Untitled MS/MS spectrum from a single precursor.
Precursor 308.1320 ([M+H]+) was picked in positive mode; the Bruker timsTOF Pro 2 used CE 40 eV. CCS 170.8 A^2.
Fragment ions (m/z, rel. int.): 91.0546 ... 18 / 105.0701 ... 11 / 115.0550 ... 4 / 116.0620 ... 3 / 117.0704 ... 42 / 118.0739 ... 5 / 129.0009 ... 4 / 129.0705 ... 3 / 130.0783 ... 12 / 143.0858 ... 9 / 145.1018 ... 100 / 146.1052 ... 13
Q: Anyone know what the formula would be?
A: C16H21NO3S
Q: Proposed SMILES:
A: O=C(NCC1CCCc2ccccc21)C1CCS(=O)(=O)C1
